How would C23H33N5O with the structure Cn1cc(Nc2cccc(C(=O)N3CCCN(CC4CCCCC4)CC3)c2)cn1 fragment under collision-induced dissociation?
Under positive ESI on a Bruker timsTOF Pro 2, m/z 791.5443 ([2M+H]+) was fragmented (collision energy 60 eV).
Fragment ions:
m/z,intensity,Annotation
154.158,0.03,C10H20N+
195.185,0.03,C12H23N2+
200.082,0.42,C11H10N3O+
257.140,0.27,C14H17N4O+
285.170,0.02,C16H21N4O+
353.236,0.07,C21H29N4O+
396.276,1.00,C23H34N5O+
CCS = 284.4
